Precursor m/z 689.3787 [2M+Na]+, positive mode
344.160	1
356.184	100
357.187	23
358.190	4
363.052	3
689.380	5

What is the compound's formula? C19H27NO4. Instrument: Bruker timsTOF Pro 2. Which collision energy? 20 eV. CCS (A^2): 252.1.
